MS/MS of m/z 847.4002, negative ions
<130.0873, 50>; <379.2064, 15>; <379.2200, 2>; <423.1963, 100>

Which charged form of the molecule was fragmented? [2M-H]-. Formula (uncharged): C21H32N2O5S. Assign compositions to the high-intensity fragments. 379.2064 C20H31N2O3S-; 130.0873 C6H12NO2-. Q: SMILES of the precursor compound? C(C)(C)CC(NC(=O)CCc1ccc(S(=O)(=O)N2CCCCCC2)cc1)C(=O)O. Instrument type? Bruker timsTOF Pro 2. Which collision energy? 60 eV. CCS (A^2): 279.7.
